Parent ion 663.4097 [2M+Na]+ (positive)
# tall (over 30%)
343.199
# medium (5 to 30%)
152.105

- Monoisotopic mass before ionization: 320.2100
- Assigned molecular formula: C18H28N2O3
- Formula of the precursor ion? C36H56N4NaO6+
- Write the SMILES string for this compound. CCOc1ccccc1CCNC(=O)N1CCCC1C(C)(C)O
- Instrument: Bruker timsTOF Pro 2
- CE: 20/40/60 eV combined
- Collision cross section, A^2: 250.7
